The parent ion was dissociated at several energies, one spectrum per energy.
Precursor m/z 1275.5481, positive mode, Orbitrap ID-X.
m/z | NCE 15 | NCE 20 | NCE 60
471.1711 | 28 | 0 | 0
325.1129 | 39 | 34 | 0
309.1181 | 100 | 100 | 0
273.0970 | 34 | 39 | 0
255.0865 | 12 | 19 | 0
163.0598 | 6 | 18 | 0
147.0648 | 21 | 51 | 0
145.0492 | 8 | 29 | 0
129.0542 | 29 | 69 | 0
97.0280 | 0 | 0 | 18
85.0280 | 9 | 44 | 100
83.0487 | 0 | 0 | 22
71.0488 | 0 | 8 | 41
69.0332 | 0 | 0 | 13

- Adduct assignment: [M+H]+
- MS2 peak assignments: 471.1711 C18H31O14+; 163.0598 C6H11O5+; 147.0648 C6H11O4+; 145.0492 C6H9O4+; 129.0542 C6H9O3+; 97.0280 C5H5O2+; 85.0280 C4H5O2+; 83.0487 C5H7O+
- Anyone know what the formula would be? C56H90O32
- Proposed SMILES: C=C1CC23CCC4C(C)(C(=O)OC5OC(CO)C(O)C(OC6OC(CO)C(O)C(O)C6O)C5OC5OC(C)C(O)C(O)C5O)CCCC4(C)C2CCC1(OC1OC(CO)C(O)C(OC2OC(CO)C(O)C(O)C2O)C1OC1OC(CO)C(O)C(O)C1O)C3
- Assigned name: Rebaudioside n
